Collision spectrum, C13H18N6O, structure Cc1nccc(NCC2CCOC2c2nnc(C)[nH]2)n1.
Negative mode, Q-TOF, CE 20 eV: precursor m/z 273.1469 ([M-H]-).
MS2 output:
m/z Intensity label
273.147 100 C13H17N6O-
152.083 32 C7H10N3O-
122.071 44 C6H8N3-
108.056 36 C5H6N3-
